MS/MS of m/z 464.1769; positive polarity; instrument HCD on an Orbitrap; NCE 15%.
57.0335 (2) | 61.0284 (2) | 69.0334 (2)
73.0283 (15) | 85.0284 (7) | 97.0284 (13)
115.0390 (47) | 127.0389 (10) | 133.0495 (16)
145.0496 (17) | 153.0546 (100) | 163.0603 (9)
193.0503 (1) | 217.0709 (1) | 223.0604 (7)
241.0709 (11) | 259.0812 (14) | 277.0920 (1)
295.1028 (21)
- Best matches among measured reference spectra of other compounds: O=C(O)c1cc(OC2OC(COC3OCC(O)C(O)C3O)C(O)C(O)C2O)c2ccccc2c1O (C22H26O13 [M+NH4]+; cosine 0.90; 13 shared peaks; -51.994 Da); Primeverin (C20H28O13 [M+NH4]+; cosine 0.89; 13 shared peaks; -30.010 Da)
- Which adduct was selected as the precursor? [M+NH4]+
- Formula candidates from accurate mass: C19H26O12 (+1.5 ppm), C16H30Cl2FN4O3P (+3.2 ppm), C21H23F5N2OS (-4.6 ppm); 135 CHNOPSFCl formulas within 5 ppm
- what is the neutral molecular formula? C19H26O12
- Assign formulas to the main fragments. 295.1028 C11H19O9+; 153.0546 C8H9O3+; 145.0496 C6H9O4+; 133.0495 C5H9O4+; 115.0390 C5H7O3+
- What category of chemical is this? Carbohydrates and carbohydrate conjugates
- Name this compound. Gaultherin
- Structure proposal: OC1C(O)COC(OCC2OC(Oc3ccccc3C(=O)OC)C(O)C(O)C2O)C1O
- Taxa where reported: Paeonia tenuifolia, Paeonia anomala, Gaultheria pyroloides, among others
